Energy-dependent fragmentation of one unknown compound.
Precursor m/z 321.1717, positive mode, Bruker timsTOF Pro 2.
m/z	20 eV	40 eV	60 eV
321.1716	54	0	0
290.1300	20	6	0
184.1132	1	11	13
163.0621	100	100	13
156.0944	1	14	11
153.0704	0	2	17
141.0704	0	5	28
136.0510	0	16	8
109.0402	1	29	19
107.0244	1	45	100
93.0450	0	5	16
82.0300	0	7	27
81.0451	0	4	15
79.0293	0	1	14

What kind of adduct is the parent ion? [M+H]+. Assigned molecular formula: C19H20N4O. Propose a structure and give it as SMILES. Cc1cc(C)cc(C2=CCN(c3ncnc4onc(C)c34)CC2)c1. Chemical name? 4-(3,5-dimethylphenyl)-1-{3-methyl-[1,2]oxazolo[5,4-d]pyrimidin-4-yl}-1,2,3,6-tetrahydropyridine.
